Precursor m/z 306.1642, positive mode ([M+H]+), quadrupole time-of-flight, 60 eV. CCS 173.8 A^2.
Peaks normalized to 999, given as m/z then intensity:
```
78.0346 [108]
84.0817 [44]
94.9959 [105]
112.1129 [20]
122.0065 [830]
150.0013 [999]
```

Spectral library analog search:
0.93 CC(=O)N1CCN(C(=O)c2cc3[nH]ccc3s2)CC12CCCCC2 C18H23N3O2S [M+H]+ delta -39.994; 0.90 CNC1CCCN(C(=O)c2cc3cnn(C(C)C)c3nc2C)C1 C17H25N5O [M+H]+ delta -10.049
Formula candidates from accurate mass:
C16H23N3OS (+2.4 ppm), C21H20FN (-3.5 ppm), C12H23N3O6 (-5.8 ppm); 23 CHNOPSFCl formulas within 10 ppm
Based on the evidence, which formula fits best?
C16H23N3OS
Output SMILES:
CCN(CCCN1CCCC1)C(=O)c1cc2[nH]ccc2s1
